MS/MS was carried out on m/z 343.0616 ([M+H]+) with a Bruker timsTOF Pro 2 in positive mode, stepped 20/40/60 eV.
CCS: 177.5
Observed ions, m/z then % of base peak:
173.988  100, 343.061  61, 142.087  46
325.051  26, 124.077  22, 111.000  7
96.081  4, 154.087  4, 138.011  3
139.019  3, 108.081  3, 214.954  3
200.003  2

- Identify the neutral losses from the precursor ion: H2O (water) to 325.051
- What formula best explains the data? C15H16Cl2N2O3
- Give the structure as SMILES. C(=O)(O)C1CCN(C2CCN(c3ccc(Cl)cc3Cl)C2=O)C1
